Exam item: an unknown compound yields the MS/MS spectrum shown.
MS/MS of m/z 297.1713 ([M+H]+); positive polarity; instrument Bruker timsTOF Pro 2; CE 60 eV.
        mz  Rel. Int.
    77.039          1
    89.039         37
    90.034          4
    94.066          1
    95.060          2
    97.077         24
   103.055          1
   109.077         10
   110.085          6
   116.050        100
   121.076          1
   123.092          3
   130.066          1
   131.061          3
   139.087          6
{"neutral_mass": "296.1637", "precursor_ion": "C17H21N4O+", "fragments": "139.087 C7H11N2O+, 123.092 C7H11N2+, 116.050 C8H6N+, 110.085 C6H10N2+, 109.077 C6H9N2+, 97.077 C5H9N2+, 90.034 C6H4N+, 89.039 C7H5+", "formula": "C17H20N4O", "rdbe": "10", "groups": "tertiary amine; nitrile; benzene ring; morpholine; pyrazole", "smiles": "n1[nH]c(C)c(C2COCCN2Cc2cccc(C#N)c2)c1C"}
